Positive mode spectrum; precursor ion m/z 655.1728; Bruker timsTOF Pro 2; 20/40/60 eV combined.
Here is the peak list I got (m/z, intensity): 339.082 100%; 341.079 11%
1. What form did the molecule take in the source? [2M+Na]+
2. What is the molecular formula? C13H20N2O3S2
